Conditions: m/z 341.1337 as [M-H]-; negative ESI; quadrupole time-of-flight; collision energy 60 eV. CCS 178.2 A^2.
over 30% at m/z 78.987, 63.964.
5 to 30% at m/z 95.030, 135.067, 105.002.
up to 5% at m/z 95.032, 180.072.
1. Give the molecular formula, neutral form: C16H23FN2O3S
2. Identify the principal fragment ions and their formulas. 105.002 C3H5O2S-; 95.030 C6H4F-; 78.987 CH3O2S-; 63.964 O2S-
3. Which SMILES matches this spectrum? CC(C)C(NC(=O)CN1CCS(=O)(=O)CC1)c1ccc(F)cc1
